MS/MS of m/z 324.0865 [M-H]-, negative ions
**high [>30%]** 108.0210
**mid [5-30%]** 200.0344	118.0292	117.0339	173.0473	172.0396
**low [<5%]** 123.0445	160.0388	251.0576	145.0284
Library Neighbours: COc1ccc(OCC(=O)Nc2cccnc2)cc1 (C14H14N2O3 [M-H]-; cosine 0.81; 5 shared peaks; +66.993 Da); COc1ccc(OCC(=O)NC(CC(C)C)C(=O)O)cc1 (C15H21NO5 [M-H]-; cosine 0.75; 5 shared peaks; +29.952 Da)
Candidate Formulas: C10H20Cl2F3N3O (+0.7 ppm), C18H15NO5 (-3.8 ppm), C22H15NS (+3.9 ppm); 32 CHNOPSFCl formulas within 5 ppm
Formula: C18H15NO5
Fragments: 200.0344 C11H6NO3-, 118.0292 C7H4NO-, 108.0210 C6H4O2-
Groups: amide, methoxy, benzene ring
Smiles: c1(=O)cc(NC(=O)COc2ccc(OC)cc2)c2ccccc2o1
Name: 2-(4-methoxyphenoxy)-N-(2-oxo-2H-chromen-4-yl)acetamide
Instrument: Orbitrap ID-X
Collision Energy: 60% (normalized)
